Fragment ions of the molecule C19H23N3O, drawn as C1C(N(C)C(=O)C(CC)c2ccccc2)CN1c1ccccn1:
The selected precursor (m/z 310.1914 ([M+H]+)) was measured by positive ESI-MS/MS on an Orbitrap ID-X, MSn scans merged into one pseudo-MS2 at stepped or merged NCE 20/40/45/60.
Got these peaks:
133.076;100 [C8H9N2+] | 310.192;60 [C19H24N3O+] | 78.034;26 [C5H4N+] | 91.054;23 [C7H7+] | 151.086;19 [C8H11N2O+] | 96.044;18 [C5H6NO+] | 65.038;11 | 51.023;9 [C4H3+] | 132.068;7 [C8H8N2+] | 119.085;6 [C9H11+] | 107.060;6 [C6H7N2+] | 89.038;6 [C7H5+] | 164.118;6 [C9H14N3+] | 116.049;5 [C8H6N+] | 134.060;5 [C8H8NO+] | 131.060;4 [C8H7N2+]
